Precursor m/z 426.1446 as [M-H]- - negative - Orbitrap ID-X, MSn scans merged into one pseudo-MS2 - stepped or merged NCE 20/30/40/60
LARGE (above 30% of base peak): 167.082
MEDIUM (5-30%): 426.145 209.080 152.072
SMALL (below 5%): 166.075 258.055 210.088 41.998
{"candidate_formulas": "C20H21F4N3O3 (-0.1 ppm), C23H20F3N3O2 (+2.6 ppm), C19H26ClF4NO3 (-4.3 ppm), C17H30FNO6S2 (+4.7 ppm); 90 CHNOPSFCl formulas within 5 ppm", "formula": "C20H21F4N3O3", "smiles": "O=C(NCC1(c2cc(F)cc(C(F)(F)F)c2)CC1)Nc1cc(C2CCOCC2)on1", "name": "3-({1-[3-fluoro-5-(trifluoromethyl)phenyl]cyclopropyl}methyl)-1-[5-(oxan-4-yl)-1,2-oxazol-3-yl]urea"}
